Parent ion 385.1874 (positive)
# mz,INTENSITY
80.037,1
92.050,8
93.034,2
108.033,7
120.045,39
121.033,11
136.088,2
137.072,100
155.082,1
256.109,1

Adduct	[M+H]+
Formula	C20H24N4O4
Smiles	CCCc1cc(C(=O)Nc2ccc(C(=O)N3CCC(C(=O)O)CC3)cc2)[nH]n1
Name	1-[4-(3-propyl-1H-pyrazole-5-amido)benzoyl]piperidine-4-carboxylic acid
Instrument	Bruker timsTOF Pro 2
Collision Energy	60 eV
Ccs	207.1
